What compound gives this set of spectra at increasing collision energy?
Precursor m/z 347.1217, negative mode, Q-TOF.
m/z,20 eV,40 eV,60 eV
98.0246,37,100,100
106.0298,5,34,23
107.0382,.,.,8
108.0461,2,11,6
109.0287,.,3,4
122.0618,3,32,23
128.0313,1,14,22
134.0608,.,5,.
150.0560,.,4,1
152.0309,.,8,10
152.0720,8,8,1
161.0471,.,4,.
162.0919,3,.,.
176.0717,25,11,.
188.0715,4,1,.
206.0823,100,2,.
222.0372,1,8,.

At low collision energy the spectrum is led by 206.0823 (C11H12NO3-); at high energy, 98.0246 (C4H4NO2-) takes over.
adduct: [M-H]-
fragments: 206.0823 C11H12NO3-; 176.0717 C10H10NO2-; 152.0309 C8H4F2N-; 128.0313 C6H4F2N-; 106.0298 C6H4NO-; 98.0246 C4H4NO2-
formula: C18H18F2N2O3
smiles: C#CC(NC(=O)C1CC(=O)N(c2ccc(F)c(F)c2)C1)C1CCCO1
name: 1-(3,4-difluorophenyl)-5-oxo-N-[1-(oxolan-2-yl)prop-2-yn-1-yl]pyrrolidine-3-carboxamide
